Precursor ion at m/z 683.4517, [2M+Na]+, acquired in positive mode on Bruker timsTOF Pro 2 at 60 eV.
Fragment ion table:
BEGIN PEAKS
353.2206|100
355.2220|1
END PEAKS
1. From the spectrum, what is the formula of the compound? C20H30N2O2
2. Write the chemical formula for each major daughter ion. 353.2206 C20H30N2NaO2+
